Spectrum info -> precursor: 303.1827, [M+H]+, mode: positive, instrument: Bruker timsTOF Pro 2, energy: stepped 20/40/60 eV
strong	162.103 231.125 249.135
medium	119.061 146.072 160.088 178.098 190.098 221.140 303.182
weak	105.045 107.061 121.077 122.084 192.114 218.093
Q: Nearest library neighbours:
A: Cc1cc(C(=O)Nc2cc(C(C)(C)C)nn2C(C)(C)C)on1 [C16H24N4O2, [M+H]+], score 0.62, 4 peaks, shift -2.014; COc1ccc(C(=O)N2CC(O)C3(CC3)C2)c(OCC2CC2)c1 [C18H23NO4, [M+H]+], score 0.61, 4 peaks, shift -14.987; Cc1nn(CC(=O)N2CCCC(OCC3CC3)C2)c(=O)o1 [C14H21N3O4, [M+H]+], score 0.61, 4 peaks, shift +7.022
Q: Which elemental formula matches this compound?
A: C16H22N4O2
Q: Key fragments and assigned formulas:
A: 249.135 C12H17N4O2+, 231.125 C12H15N4O+, 178.098 C9H12N3O+, 162.103 C9H12N3+, 160.088 C9H10N3+
Q: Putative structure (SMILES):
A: CN1CCN(c2cccc(C(=O)N(C)CC3CC3)n2)CC1=O
